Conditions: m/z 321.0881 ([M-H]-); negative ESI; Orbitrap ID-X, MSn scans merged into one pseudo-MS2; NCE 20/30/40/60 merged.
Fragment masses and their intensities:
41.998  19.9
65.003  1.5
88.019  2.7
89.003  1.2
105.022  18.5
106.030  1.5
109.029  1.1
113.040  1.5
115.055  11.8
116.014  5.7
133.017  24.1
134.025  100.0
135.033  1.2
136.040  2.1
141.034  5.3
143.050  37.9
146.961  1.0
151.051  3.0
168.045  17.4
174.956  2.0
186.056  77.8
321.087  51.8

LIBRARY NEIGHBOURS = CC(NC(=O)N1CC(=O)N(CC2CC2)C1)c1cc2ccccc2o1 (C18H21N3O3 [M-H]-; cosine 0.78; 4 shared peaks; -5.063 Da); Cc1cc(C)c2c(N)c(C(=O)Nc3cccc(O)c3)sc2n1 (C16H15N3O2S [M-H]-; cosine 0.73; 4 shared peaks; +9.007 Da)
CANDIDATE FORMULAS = C18H14N2O4 (+0.1 ppm), C10H16ClFN6O3 (-0.8 ppm), C10H18N4O6S (+2.1 ppm), C11H20ClN4O3P (-2.4 ppm); 35 CHNOPSFCl formulas within 5 ppm
FORMULA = C18H14N2O4
CLASS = Naphthalenecarboxylic acids and derivatives
NAME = Dynasore
SMILES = c1cccc2cc(C(=O)NN=Cc3ccc(O)c(O)c3)c(O)cc12
